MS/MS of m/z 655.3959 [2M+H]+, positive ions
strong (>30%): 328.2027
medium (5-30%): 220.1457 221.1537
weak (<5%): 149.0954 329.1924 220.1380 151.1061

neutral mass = 327.1947
formula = C19H25N3O2
fragments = 328.2027 C19H26N3O2+; 220.1457 C12H18N3O+
groups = amide; benzene ring; piperidine; imidazole
smiles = CCC(Oc1ccccc1C)C(=O)N1CCCC(c2ncc[nH]2)C1
instrument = Bruker timsTOF Pro 2
collision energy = 40 eV
ccs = 259.6
